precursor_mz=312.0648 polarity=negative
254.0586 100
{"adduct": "[M-H]-", "formula": "C14H16ClNO5", "precursor_ion": "C14H15ClNO5-", "fragments": "254.0586 C12H13ClNO3-", "smiles": "O=C(O)COc1ccc(NC(=O)CC2CCOC2)cc1Cl", "name": "2-{2-chloro-4-[2-(oxolan-3-yl)acetamido]phenoxy}acetic acid", "instrument": "Bruker timsTOF Pro 2", "collision_energy": "20 eV", "ccs": "186.5"}
